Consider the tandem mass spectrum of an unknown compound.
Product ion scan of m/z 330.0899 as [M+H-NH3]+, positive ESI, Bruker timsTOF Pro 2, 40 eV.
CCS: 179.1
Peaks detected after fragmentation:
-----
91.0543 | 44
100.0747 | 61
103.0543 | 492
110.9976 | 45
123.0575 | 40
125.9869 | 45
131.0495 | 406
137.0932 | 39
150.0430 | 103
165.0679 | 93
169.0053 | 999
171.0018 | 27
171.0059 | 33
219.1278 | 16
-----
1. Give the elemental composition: C18H19ClN2O3
2. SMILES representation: c1(C(=O)N(C)C(CC(N)=O)c2ccccc2)ccc(Cl)cc1OC
